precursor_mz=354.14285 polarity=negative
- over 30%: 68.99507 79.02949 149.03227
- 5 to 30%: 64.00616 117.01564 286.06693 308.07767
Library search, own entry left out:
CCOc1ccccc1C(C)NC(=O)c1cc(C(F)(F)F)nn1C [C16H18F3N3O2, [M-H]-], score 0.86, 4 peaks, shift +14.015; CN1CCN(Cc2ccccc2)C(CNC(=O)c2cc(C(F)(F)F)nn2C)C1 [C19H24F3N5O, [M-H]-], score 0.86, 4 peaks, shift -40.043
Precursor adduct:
[M-H]-
Elemental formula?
C17H20F3N3O2
Detected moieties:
amide, methoxy, benzene ring, pyrazole, trifluoromethyl
Putative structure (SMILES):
COc1ccc(C(C)(C)C)cc1NC(=O)c1cc(C(F)(F)F)nn1C
Instrument:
Orbitrap ID-X
Energy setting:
NCE 45
